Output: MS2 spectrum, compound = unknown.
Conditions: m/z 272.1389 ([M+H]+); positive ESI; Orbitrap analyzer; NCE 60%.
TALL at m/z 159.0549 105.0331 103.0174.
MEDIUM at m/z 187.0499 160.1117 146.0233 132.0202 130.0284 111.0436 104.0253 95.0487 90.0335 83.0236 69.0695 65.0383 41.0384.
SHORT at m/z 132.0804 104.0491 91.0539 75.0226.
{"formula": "C15H17N3O2", "smiles": "Cc1noc(-c2ccc(C(=O)N3CCCCC3)cc2)n1"}
